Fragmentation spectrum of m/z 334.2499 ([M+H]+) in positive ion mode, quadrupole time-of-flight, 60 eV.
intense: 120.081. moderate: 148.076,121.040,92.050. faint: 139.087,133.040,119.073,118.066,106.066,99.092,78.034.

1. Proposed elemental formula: C19H31N3O2
2. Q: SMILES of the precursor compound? CC(C)(C)C(O)CN1CCN(C(=O)CCCc2ccccn2)CC1
